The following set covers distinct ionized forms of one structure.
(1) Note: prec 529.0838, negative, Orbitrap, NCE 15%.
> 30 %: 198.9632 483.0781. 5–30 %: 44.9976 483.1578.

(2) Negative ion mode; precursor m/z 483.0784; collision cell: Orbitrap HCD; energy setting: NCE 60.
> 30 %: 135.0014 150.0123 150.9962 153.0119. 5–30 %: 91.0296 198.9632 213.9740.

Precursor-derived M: 484.0856 from 529.0838 as [M+HCOO]-, 484.0857 from 483.0784 as [M-H]-.
1. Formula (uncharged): C20H19F3N4O3S2
2. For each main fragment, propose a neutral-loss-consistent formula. from the [M-H]- precursor, 213.9740 C6H4N3O2S2-, 198.9632 C6H3N2O2S2-
3. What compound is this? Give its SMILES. O=C(NCc1cccc(C(F)(F)F)c1)C1CCN(S(=O)(=O)c2cccc3nsnc23)CC1
